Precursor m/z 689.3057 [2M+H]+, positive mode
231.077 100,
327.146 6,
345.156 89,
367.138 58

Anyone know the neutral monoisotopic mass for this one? 344.1485. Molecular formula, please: C17H20N4O4. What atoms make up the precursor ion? C34H41N8O8+. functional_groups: amide, lactam, benzene ring. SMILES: CCc1nc(COc2ccc(C(=O)NC3CCN(C)C3=O)cc2)no1. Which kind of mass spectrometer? Bruker timsTOF Pro 2. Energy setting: 20/40/60 eV combined. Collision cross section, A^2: 250.7.
